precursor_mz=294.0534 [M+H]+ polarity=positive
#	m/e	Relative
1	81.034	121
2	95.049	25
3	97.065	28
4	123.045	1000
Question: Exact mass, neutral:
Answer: 293.0455
Question: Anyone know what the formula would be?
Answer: C14H12ClNO4
Question: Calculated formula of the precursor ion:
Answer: C14H13ClNO4+
Question: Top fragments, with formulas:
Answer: 123.045 C7H7O2+, 81.034 C5H5O+
Question: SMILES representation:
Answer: Cc1cc(C(=O)Nc2ccc(C(=O)O)c(Cl)c2)c(C)o1
Question: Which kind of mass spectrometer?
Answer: Bruker timsTOF Pro 2
Question: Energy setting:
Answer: 40 eV
Question: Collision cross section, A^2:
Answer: 169.9
